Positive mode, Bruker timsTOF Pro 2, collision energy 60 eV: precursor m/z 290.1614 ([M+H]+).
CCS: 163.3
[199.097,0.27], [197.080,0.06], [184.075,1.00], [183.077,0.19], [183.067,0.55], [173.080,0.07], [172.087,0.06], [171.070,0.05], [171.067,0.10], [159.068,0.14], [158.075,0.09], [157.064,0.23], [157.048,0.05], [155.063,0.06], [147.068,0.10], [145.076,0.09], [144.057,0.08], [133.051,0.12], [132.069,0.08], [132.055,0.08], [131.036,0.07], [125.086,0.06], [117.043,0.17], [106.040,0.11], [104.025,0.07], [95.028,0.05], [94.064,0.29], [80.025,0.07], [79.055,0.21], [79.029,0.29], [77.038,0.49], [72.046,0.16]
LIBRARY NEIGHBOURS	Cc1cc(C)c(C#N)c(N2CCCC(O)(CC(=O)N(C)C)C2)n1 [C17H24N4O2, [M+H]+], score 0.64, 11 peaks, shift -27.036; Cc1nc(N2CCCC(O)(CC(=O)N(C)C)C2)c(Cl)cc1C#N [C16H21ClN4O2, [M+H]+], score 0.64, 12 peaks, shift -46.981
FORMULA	C14H19N5O2
FRAGMENTS	199.097 C11H11N4+; 183.067 C10H7N4+; 159.068 C8H7N4+; 117.043 C7H5N2+; 94.064 C6H8N+; 79.055 C6H7+; 79.029 C4H3N2+; 72.046 C3H6NO+
SMILES	CN(C)C(=O)CC1(O)CCCN(c2nccnc2C#N)C1
